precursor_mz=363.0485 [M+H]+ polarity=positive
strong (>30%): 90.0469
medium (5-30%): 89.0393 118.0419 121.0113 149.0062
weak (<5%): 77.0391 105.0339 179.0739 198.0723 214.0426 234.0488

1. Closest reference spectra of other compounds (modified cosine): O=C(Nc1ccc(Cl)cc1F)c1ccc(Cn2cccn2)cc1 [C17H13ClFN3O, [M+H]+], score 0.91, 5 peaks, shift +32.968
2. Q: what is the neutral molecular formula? C16H12ClFN4OS
3. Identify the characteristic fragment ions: 105.0339 = benzoyl
4. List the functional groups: amide; thioether; benzene ring; aryl fluoride; aryl chloride
5. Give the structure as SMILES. O=C(Nc1cc(Cl)ccc1F)c1ccc(CSc2nnc[nH]2)cc1
6. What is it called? N-(5-chloro-2-fluorophenyl)-4-[(4H-1,2,4-triazol-3-ylsulfanyl)methyl]benzamide
7. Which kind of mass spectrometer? Bruker timsTOF Pro 2
8. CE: 60 eV
9. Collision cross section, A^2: 190.9
